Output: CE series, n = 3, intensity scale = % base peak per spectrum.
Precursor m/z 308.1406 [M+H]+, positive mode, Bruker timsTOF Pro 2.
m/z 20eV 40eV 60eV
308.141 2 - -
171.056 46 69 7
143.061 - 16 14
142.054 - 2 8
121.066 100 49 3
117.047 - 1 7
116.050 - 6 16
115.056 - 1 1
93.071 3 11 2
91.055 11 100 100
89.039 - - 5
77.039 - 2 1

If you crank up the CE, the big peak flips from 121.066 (C8H9O+) to 91.055 (C7H7+).
Q: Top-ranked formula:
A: C18H17N3O2
Q: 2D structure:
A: COc1ccccc1CNC(=O)c1ccc(-n2cccn2)cc1
Q: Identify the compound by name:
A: N-[(2-methoxyphenyl)methyl]-4-(1H-pyrazol-1-yl)benzamide
